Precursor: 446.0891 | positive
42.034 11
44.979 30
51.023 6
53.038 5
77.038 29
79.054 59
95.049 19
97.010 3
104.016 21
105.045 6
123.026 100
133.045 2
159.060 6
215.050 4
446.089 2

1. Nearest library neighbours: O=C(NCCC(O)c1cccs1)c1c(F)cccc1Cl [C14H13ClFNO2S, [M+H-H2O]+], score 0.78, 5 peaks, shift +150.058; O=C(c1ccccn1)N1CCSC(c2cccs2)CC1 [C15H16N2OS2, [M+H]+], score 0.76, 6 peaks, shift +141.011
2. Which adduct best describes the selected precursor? [M+H]+
3. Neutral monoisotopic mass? 445.0818
4. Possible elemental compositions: C16H19F4NO7S (0.0 ppm), C22H20FNO4S2 (+0.1 ppm), C15H24ClNO10S (+2.0 ppm), C25H19NO3S2 (+2.7 ppm); 155 CHNOPSFCl formulas within 5 ppm
5. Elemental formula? C22H20FNO4S2
6. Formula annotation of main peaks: 123.026 C7H7S+, 104.016 C3H6NOS+, 95.049 C6H7O+, 79.054 C6H7+, 77.038 C6H5+, 51.023 C4H3+, 44.979 CHS+, 42.034 C2H4N+
7. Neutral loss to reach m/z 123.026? C15H14FNO4S
8. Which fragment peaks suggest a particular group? 77.038 = phenyl
9. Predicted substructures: amide; sulfone; benzene ring; thiophene; aryl fluoride
10. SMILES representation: c1(F)ccc(Oc2cccc(C(=O)N3CCC(c4cccs4)S(=O)(=O)CC3)c2)cc1
11. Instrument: Orbitrap ID-X, MSn scans merged into one pseudo-MS2
12. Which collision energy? stepped or merged NCE 15/20/40/60
